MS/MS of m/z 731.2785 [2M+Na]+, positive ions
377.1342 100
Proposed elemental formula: C17H18N6O3
MS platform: Bruker timsTOF Pro 2
CE: stepped 20/40/60 eV
Collision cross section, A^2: 260.6
